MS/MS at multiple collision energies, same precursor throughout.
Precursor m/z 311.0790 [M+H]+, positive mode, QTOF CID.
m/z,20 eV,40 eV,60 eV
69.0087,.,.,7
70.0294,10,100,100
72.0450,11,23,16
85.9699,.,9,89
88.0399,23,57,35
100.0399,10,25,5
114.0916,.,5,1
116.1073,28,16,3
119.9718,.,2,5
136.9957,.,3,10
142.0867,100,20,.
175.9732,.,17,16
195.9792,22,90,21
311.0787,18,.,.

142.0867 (C7H12NO2+) dominates at low energy and 70.0294 (C3H4NO+) at high energy.
- Which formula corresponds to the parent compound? C10H13F3N4O2S
- Structural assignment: CCC1COCCN1C(=O)Nc1nnc(C(F)(F)F)s1
